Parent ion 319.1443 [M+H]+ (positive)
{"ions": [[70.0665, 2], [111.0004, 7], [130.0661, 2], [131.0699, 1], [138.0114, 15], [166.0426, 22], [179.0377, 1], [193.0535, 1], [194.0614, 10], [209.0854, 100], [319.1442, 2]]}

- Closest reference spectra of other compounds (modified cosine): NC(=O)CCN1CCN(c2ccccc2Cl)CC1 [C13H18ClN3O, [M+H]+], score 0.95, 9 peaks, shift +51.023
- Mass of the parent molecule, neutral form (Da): 318.1360
- Deduce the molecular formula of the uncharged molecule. C15H19ClN6
- Peak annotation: 209.0854 C11H14ClN2+; 194.0614 C10H11ClN2+; 166.0426 C9H9ClN+; 138.0114 C7H5ClN+; 111.0004 C6H4Cl+
- SMILES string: Clc1cccc(N2CCN(Cc3nnnn3C3CC3)CC2)c1
- Substance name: 1-(3-chlorophenyl)-4-[(1-cyclopropyl-1H-1,2,3,4-tetrazol-5-yl)methyl]piperazine
- Which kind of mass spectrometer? Bruker timsTOF Pro 2
- CE: stepped 20/40/60 eV
